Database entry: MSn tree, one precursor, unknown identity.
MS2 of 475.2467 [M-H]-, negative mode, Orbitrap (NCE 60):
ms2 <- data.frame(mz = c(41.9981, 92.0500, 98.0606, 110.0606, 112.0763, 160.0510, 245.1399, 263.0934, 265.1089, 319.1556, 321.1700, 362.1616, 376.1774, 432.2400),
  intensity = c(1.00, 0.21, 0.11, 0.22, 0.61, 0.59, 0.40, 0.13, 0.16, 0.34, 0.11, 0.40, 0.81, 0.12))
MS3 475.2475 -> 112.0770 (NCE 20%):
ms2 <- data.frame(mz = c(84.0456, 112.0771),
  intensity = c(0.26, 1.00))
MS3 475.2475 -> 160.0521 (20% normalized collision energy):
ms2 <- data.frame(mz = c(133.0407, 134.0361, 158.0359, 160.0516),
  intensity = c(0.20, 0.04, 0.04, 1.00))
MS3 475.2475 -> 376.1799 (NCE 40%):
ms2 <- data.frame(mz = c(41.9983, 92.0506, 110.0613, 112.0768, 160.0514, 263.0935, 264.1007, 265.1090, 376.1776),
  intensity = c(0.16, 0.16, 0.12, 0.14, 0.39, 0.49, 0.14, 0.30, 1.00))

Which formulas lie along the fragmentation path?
C26H31N6O3- -(C20H21N5O2)-> C6H10NO-
C26H31N6O3- -(C18H25N3O2)-> C8H6N3O-
Identify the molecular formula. C26H32N6O3. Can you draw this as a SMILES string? NC(=O)C1CCCN(c2ccc(C(=O)Nc3ccc(N4CCN(C(=O)C5CC5)CC4)nc3)cc2)C1.
